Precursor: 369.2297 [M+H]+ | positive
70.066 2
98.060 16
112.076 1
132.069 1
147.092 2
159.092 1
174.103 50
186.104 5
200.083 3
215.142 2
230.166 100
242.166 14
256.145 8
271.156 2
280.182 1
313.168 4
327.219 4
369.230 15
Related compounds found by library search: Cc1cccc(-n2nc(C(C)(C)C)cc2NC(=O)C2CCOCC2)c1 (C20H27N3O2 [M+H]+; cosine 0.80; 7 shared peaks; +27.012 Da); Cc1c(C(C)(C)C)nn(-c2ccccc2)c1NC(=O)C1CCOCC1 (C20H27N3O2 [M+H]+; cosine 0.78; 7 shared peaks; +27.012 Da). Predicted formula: C21H28N4O2. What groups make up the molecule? amide, benzene ring, pyrrolidine, pyrazole. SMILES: CC(=O)N1CCC(C(=O)Nc2cc(C(C)(C)C)nn2-c2cccc(C)c2)C1. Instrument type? Bruker timsTOF Pro 2. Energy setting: 40 eV. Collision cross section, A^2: 193.2.
